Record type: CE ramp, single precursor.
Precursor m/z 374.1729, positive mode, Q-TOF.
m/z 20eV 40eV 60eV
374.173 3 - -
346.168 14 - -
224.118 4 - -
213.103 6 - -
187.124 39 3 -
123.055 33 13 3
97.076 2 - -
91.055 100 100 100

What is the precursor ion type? [M+H]+. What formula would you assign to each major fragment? 187.124 C12H15N2+, 123.055 C6H7N2O+, 91.055 C7H7+. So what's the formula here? C20H19N7O. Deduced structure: Cc1nn(Cc2ccccc2)c(C)c1C(=O)Nc1cccc(-n2cnnn2)c1. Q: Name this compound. 1-benzyl-3,5-dimethyl-N-[3-(1H-1,2,3,4-tetrazol-1-yl)phenyl]-1H-pyrazole-4-carboxamide.
